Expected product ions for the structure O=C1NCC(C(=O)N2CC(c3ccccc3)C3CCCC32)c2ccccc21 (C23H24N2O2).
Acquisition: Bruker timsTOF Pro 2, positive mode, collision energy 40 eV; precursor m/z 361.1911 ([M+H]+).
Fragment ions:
peak_mz	Relative (%)
129.0705	100
264.1023	97
162.0557	73
145.0290	72
174.0557	64
91.0544	63
171.1174	40
143.0860	30
146.0605	22
134.0602	16
332.1641	13
117.0704	12
117.0336	11
89.0384	10
246.0919	10
144.0446	9
